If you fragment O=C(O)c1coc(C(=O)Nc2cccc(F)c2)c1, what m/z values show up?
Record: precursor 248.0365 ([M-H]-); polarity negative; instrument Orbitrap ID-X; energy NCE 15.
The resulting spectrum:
>30%: 134.0406,176.0510,204.0457. 5-30%: 248.0356. <5%: 184.0031.
